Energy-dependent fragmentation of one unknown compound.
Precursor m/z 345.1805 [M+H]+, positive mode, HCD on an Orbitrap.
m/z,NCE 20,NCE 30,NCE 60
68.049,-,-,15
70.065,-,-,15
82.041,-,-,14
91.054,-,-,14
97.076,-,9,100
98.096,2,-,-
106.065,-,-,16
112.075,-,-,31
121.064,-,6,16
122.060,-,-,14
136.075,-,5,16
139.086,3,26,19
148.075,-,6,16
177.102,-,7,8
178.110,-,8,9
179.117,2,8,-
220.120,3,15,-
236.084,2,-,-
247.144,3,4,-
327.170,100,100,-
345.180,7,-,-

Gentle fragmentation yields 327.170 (C19H23N2O3+) as the main ion, while stronger fragmentation makes 97.076 (C5H9N2+) the main ion.
Question: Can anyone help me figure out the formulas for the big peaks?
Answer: 327.170 C19H23N2O3+, 220.120 C12H16N2O2+, 148.075 C9H10NO+, 139.086 C7H11N2O+, 136.075 C8H10NO+, 122.060 C7H8NO+, 121.064 C8H9O+, 112.075 C6H10NO+
Question: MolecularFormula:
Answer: C19H24N2O4
Question: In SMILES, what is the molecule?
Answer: Cc1ccccc1OCC(=O)N1CCN(CC(O)c2ccco2)CC1
